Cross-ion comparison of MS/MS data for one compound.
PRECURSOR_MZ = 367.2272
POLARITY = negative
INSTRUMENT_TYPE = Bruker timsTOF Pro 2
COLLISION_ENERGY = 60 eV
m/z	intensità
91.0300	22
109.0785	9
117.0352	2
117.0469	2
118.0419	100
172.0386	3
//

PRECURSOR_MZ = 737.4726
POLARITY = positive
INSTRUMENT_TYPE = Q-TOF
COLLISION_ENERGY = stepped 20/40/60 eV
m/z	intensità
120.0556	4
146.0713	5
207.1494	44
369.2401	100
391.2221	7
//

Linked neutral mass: 368.2345 from 367.2272 as [M-H]-, 368.2327 from 737.4726 as [2M+H]+
formula	C20H28N6O
fragments	from the [2M+H]+ precursor, 369.2401 C20H29N6O+; 207.1494 C12H19N2O+; 146.0713 C8H8N3+; 120.0556 C6H6N3+
smiles	c1(C(C)NC(=O)c2cnn(CCC(C)C)c2C(C)C)nnc2ccccn12
